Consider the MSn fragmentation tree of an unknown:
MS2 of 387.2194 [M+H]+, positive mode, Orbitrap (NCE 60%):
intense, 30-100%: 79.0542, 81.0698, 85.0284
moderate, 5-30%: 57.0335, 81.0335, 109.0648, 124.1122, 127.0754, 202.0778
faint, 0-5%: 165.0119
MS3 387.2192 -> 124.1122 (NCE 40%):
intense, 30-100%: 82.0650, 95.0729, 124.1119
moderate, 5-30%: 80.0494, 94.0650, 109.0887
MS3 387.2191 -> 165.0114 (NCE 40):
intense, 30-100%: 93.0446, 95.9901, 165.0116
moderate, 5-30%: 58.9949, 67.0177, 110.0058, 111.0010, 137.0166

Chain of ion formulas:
C21H28FN4O2+ -(C13H14FN3O2)-> C8H14N+
FORMULA	C21H27FN4O2
SMILES	N#Cc1cnc(N2CCC(C3(NC(=O)CCC4CCCO4)CC3)CC2)c(F)c1
